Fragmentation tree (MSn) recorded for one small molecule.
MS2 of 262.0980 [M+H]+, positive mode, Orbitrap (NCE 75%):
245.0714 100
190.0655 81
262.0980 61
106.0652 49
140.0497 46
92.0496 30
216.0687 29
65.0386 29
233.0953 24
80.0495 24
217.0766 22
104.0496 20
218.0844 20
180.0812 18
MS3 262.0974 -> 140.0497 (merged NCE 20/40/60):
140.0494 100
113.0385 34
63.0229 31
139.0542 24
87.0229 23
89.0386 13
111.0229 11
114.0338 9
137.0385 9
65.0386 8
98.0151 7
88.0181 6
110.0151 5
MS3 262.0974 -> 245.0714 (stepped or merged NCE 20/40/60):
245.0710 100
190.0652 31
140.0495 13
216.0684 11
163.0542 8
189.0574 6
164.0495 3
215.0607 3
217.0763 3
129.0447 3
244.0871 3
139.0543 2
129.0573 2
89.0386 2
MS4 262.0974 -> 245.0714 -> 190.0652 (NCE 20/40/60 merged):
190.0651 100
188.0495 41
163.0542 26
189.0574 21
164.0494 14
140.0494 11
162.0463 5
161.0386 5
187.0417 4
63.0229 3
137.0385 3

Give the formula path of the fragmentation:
C16H12N3O+ -(H3N)-> C16H9N2O+ -(C2HNO)-> C14H8N+
Question: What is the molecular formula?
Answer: C16H11N3O
Question: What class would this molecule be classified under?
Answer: Organoheterocyclic compounds > Benzoxazines > Phenoxazines
Question: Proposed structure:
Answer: N=c1cc2oc3cc(N)ccc3nc-2c2ccccc12
